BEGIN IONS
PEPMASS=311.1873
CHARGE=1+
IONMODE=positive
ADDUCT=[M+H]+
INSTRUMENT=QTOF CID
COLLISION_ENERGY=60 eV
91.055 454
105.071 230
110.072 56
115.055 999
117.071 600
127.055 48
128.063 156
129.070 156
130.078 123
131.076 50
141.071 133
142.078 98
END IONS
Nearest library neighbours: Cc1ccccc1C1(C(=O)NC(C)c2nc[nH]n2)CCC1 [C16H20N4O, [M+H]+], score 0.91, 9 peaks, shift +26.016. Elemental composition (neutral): C18H22N4O. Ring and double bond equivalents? 10. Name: 2-(4-cyclopropyl-1H-1,2,3-triazol-1-yl)-N-{[1-(2-methylphenyl)cyclopropyl]methyl}acetamide. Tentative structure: Cc1ccccc1C1(CNC(=O)Cn2cc(C3CC3)nn2)CC1.
